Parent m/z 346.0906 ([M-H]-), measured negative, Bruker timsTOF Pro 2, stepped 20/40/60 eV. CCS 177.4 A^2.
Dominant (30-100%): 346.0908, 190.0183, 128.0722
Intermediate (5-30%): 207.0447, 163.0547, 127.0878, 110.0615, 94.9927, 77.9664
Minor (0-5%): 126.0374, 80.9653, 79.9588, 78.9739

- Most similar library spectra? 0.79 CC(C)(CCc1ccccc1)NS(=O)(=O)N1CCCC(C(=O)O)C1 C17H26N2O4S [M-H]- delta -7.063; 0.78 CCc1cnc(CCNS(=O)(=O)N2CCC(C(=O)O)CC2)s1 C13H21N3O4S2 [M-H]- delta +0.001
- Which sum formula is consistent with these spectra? C13H21N3O4S2
- How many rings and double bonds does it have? 5
- Structural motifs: carboxylic acid; sulfonamide; piperidine; thiazole
- Which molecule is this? 1-{[2-(5-ethyl-1,3-thiazol-2-yl)ethyl]sulfamoyl}piperidine-3-carboxylic acid
- SMILES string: CCc1cnc(CCNS(=O)(=O)N2CCCC(C(=O)O)C2)s1
